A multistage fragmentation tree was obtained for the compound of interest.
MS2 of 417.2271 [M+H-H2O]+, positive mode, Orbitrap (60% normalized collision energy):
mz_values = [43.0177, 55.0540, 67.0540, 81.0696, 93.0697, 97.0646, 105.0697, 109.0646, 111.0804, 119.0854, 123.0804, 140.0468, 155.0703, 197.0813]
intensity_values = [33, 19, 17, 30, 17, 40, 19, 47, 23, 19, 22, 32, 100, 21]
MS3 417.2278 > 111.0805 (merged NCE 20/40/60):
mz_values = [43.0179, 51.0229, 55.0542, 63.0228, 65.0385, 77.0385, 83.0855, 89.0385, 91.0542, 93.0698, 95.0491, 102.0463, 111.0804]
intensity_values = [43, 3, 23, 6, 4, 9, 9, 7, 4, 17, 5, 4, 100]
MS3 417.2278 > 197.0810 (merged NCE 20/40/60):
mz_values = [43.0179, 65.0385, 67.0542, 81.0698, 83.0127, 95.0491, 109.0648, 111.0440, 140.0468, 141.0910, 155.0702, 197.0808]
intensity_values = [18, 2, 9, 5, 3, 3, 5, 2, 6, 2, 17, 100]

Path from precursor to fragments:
C24H33O6+ -(C17H22O5)-> C7H11O+
C24H33O6+ -(C14H20O2)-> C10H13O4+
1. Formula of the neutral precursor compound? C24H34O7
2. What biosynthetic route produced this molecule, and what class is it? Polyketides > Linear polyketides
3. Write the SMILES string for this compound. COc1c(C)c(C(C)(O)C(O)C(C)=CC(C)=CC2(C)OC(C)C3(C)OC23)oc(=O)c1C
4. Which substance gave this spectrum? Verrucosidinol
5. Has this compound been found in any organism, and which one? Penicillium aurantiogriseum
